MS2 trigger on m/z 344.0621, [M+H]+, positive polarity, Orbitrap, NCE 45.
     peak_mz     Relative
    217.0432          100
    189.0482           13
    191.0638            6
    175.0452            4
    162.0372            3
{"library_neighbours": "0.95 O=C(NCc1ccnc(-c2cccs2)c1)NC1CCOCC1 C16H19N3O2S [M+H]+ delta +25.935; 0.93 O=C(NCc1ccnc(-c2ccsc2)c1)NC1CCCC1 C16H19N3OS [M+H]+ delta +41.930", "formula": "C17H14ClN3OS", "fragments": "217.0432 C11H9N2OS+; 191.0638 C10H11N2S+; 189.0482 C10H9N2S+; 175.0452 C10H9NS+; 162.0372 C9H8NS+", "rdbe": "12", "smiles": "O=C(NCc1ccnc(-c2cccs2)c1)Nc1ccccc1Cl"}
